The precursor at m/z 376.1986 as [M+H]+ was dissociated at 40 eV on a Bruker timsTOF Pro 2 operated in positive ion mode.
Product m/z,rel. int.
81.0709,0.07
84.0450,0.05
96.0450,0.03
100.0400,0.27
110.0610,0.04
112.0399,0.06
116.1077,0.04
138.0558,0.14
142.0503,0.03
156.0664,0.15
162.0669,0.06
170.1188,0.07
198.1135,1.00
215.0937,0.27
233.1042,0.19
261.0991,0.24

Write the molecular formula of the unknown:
C18H25N5O4
SMILES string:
c1cc2c(nc1NC(=O)CCC(=O)N1CC(O)(C(C)C)C1)n(C)c(=O)n2C
